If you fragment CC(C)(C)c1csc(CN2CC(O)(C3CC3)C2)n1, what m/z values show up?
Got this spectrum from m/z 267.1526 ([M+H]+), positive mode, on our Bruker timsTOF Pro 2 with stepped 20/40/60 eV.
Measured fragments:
96.0810|16 99.0263|17 113.0420|15 126.0918|100 142.0689|16 154.0692|68 249.1427|22 267.1530|85
Collision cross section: 166.6
